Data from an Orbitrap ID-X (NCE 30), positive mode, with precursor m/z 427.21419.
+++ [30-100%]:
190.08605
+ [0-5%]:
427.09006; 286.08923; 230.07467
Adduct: [M+H]+
Identify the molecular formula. C23H27FN4O3
Assign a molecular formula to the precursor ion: C23H28FN4O3+
Structure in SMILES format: O=C(c1ccc(N2CCOCC2)cc1)N1CC2CCCC2(COc2ncc(F)cn2)C1
